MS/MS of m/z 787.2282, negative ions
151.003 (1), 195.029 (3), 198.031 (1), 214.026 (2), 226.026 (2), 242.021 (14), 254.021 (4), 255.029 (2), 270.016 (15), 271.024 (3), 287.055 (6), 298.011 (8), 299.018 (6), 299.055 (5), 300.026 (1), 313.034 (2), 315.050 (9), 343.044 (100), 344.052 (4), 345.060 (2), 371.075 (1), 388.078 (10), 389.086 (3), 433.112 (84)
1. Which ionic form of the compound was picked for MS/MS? [M+HCOO]-
2. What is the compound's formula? C33H42O19
3. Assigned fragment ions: 433.112 C21H21O10-, 343.044 C17H11O8-, 270.016 C14H6O6-
4. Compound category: Phenylpropanoids and polyketides > Flavonoids > Flavonoid glycosides
5. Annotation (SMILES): o1c(-c2ccc(OCCO)c(OCCO)c2)c(OC2OC(COC3OC(C)C(O)C(O)C3O)C(O)C(O)C2O)c(=O)c2c(O)cc(OCCO)cc12
6. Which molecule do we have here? Troxerutin
7. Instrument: Orbitrap ID-X, MSn scans merged into one pseudo-MS2
8. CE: merged NCE 15/20/40/60
